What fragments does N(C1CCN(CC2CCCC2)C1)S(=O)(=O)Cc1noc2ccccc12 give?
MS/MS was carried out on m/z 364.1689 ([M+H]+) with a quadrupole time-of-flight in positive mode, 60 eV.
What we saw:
99.092 100 C5H11N2+
120.045 41 C7H6NO+
124.113 35 C8H14N+
70.066 33 C4H8N+
82.065 29 C5H8N+
102.034 27 C7H4N+
148.040 24
152.144 24 C10H18N+
